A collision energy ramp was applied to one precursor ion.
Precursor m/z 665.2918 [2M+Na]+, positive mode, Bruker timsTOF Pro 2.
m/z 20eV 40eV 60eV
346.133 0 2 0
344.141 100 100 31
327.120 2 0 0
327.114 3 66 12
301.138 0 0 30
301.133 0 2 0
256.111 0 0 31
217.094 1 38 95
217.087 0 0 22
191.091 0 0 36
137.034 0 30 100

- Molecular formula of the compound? C16H23N3O2S
- Proposed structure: CC(NCC1(Sc2ccccc2)CCCC1)C(=O)NC(N)=O
